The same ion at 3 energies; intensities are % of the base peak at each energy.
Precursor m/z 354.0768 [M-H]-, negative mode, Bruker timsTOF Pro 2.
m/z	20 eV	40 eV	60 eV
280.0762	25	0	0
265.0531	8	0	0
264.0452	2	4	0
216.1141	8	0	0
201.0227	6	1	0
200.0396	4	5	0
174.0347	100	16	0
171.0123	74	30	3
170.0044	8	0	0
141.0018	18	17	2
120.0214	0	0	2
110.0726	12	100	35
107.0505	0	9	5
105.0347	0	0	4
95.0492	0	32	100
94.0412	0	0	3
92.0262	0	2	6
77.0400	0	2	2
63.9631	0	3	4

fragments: 280.0762 C12H14N3O3S-; 171.0123 C7H7O3S-; 110.0726 C5H8N3-
formula: C14H17N3O6S
smiles: COc1cc(S(=O)(=O)N(C)c2ccn(C)n2)cc(C(=O)O)c1OC
name: 2,3-dimethoxy-5-[methyl(1-methyl-1H-pyrazol-3-yl)sulfamoyl]benzoic acid
